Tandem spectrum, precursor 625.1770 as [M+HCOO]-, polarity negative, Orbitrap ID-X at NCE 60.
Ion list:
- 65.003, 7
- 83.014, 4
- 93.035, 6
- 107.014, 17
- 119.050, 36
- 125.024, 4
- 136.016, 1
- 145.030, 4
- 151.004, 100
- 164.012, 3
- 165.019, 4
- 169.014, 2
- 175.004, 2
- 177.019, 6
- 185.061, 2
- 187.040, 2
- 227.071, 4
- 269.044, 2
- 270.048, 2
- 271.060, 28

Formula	C27H32O14
Smiles	CC1OC(OCC2OC(Oc3cc(O)c4c(c3)OC(c3ccc(O)cc3)CC4=O)C(O)C(O)C2O)C(O)C(O)C1O
Name	Naringenin-7-O-rutinoside
